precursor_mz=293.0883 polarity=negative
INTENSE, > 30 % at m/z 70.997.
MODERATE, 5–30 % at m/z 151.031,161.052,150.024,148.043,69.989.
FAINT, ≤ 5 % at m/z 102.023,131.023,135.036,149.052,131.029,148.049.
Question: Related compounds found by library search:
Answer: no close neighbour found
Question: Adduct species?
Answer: [M-H]-
Question: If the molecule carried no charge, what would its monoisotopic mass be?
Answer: 294.0951
Question: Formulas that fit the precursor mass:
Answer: C13H15FN4OS (+1.8 ppm), C17H20Cl2 (+4.7 ppm), C7H18Cl2F2N6 (+6.0 ppm), C10H19N2O6P (-8.5 ppm); 38 CHNOPSFCl formulas within 10 ppm
Question: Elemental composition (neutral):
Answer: C13H15FN4OS
Question: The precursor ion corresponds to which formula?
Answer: C13H14FN4OS-
Question: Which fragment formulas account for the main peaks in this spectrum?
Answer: 161.052 C9H6FN2-; 151.031 C7H4FN2O-; 150.024 C7H3FN2O-; 135.036 C7H4FN2-; 131.023 C7H3N2O-; 102.023 C6H2N2-
Question: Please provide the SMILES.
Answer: Cc1nnsc1C(=O)Nc1ccc(F)cc1NC(C)C
Question: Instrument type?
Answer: Bruker timsTOF Pro 2
Question: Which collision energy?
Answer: 60 eV
Question: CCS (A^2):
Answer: 165.6
